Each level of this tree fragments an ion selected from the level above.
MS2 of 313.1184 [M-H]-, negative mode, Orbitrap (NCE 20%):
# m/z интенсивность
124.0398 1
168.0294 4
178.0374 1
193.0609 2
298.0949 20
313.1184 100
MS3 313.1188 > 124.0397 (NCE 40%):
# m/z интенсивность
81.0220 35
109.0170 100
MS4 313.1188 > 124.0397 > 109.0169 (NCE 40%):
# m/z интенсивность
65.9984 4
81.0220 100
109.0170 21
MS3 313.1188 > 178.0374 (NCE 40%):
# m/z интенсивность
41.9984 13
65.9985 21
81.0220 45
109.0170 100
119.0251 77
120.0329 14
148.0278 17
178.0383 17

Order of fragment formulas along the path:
C17H17N2O4- -(C11H11NO2)-> C6H6NO2- -(CH3)-> C5H3NO2-
C17H17N2O4- -(C9H11O)-> C8H6N2O3-
FORMULA	C17H18N2O4
SMILES	COc1c[nH]c(C(=O)N2CCOC(c3ccccc3)C2)cc1=O
